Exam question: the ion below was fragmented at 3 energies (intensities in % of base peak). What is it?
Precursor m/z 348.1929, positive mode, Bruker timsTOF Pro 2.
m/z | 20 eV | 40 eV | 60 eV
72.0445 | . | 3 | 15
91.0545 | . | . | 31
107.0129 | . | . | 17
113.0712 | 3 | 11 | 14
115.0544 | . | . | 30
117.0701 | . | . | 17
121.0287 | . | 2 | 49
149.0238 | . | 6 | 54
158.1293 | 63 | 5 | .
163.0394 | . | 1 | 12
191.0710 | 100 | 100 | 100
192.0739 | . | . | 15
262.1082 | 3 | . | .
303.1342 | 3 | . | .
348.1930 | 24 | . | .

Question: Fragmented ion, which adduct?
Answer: [M+H]+
Question: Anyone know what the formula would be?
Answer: C18H25N3O4
Question: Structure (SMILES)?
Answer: CN(C)C(=O)N1CCN(C(=O)c2ccc3c(c2O)OC(C)(C)C3)CC1
Question: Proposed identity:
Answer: 4-(7-hydroxy-2,2-dimethyl-2,3-dihydro-1-benzofuran-6-carbonyl)-N,N-dimethylpiperazine-1-carboxamide
